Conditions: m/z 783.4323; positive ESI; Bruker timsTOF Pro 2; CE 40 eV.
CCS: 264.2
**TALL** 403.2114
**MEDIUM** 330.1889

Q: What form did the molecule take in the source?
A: [2M+Na]+
Q: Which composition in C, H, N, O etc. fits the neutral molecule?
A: C22H28N4O2
